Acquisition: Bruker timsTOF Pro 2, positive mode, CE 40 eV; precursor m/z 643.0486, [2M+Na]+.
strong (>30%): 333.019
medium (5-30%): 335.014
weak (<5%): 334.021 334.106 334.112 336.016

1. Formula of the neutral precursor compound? C12H11ClN4O2S
